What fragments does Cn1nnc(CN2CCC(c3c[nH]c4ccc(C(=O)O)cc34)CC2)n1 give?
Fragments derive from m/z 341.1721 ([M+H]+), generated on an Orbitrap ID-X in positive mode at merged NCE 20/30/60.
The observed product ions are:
**strong [> 30 %]** 84.0805 [C5H10N+]	245.1285 [C14H17N2O2+]	341.1719 [C17H21N6O2+]
**medium [5–30 %]** 44.0493 [C2H6N+]	56.0493 [C3H6N+]	69.0445	227.1180 [C14H15N2O+]	257.1285 [C15H17N2O2+]
